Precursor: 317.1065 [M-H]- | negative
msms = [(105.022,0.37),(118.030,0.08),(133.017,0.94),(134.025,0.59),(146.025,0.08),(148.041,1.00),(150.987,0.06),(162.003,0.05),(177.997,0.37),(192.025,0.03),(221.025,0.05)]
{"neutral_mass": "318.1150", "candidate_formulas": "C9H23ClN4O4S (+2.9 ppm), C15H18N4O2S (-4.0 ppm), C15H18ClF3N2 (+8.5 ppm), C10H18N6O4S (+8.7 ppm); 61 CHNOPSFCl formulas within 10 ppm", "formula": "C15H18N4O2S", "fragments": "221.025 C9H7N3O2S-", "smiles": "COc1ccc(-c2nnc(SC(C)CCC#N)[nH]2)c(OC)c1", "instrument": "Bruker timsTOF Pro 2", "collision_energy": "60 eV", "ccs": "179.0"}
